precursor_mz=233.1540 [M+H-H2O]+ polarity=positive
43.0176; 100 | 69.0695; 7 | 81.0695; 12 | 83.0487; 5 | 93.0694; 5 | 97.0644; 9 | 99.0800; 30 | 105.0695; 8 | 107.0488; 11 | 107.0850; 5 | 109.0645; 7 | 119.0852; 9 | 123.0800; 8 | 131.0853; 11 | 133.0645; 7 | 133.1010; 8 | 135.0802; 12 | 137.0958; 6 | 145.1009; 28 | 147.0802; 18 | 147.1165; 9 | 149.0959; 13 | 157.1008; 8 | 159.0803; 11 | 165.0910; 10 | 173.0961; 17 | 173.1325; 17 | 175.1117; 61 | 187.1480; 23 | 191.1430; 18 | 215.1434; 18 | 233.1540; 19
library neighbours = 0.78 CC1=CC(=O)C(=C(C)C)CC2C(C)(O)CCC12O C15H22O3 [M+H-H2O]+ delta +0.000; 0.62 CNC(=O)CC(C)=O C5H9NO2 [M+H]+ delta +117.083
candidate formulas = C8H22N6OS (-1.2 ppm), C15H22O3 (+1.6 ppm), C13H24F2S (+2.4 ppm), C12H23FO4 (-3.0 ppm), C10H23ClN4O (+5.0 ppm)
formula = C15H22O3
fragments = 175.1117 C12H15O+; 99.0800 C6H11O+; 43.0176 C2H3O+
class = Lipids and lipid-like molecules > Prenol lipids
np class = Terpenoids / Sesquiterpenoids
smiles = CC1=CC(=O)C(=C(C)C)CC2(O)C1CCC2(C)O
name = Procurcumadiol
main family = Zingiberaceae
instrument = Orbitrap ID-X
collision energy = NCE 30%
